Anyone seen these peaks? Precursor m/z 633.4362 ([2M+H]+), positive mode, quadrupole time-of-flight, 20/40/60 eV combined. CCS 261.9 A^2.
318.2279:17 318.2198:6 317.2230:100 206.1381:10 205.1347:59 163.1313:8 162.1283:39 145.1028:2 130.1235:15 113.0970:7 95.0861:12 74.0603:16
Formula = C19H28N2O2
Precursor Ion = C38H57N4O4+
Fragments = 317.2230 C19H29N2O2+, 205.1347 C12H17N2O+, 162.1283 C11H16N+, 130.1235 C7H16NO+, 74.0603 C3H8NO+
Rdbe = 7
Smiles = Cc1ccccc1C1(CNC(=O)NC2CCOC(C)(C)C2)CC1
